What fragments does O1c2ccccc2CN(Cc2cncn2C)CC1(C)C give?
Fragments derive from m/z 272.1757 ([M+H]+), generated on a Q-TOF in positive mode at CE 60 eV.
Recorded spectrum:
m/z=77.0397, I=37 "C6H5+"
m/z=79.0554, I=22 "C6H7+"
m/z=82.0663, I=8 "C5H8N+"
m/z=83.0616, I=100 "C4H7N2+"
m/z=84.0819, I=49 "C5H10N+"
m/z=91.0549, I=4 "C7H7+"
m/z=95.0614, I=50 "C5H7N2+"
m/z=107.0503, I=60 "C7H7O+"
